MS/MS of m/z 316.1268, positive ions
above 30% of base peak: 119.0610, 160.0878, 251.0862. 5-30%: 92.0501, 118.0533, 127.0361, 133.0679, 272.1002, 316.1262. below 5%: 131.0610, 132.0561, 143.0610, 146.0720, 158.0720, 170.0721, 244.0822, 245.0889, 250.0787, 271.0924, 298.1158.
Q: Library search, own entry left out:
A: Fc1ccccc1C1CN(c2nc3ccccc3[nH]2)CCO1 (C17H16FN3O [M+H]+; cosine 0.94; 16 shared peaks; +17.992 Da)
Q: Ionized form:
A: [M+H]+
Q: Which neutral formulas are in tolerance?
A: C15H20F2NO2P (-1.4 ppm), C17H15F2N3O (+3.8 ppm), C12H21F3NO3P (-5.0 ppm), C14H22ClN3OS (+7.3 ppm), C13H24Cl2FNO2 (+8.6 ppm); 43 CHNOPSFCl formulas within 10 ppm
Q: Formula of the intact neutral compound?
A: C17H15F2N3O
Q: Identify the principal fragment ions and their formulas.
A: 298.1158 C17H14F2N3+; 272.1002 C15H12F2N3+; 127.0361 C7H5F2+
Q: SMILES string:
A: N1(c2nc3ccccc3[nH]2)CCOC(c2ccc(F)cc2F)C1
Q: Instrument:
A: Bruker timsTOF Pro 2
Q: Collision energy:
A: 40 eV
